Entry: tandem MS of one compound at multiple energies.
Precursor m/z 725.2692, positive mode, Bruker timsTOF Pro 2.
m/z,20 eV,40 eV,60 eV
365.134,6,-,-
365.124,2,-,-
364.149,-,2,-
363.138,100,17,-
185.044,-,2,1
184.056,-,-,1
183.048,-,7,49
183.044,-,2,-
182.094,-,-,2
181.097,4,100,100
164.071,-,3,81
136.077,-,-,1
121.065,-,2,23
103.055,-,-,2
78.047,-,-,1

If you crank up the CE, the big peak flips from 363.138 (C18H23N2O4S+) to 181.097 (C9H13N2O2+).
ADDUCT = [2M+H]+
FRAGMENTS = 363.138 C18H23N2O4S+, 183.048 C9H11O2S+, 181.097 C9H13N2O2+, 164.071 C9H10NO2+, 121.065 C8H9O+
FORMULA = C18H22N2O4S
SMILES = CC(NC(=O)c1coc(C2CCCC2)n1)c1ccc(S(C)(=O)=O)cc1
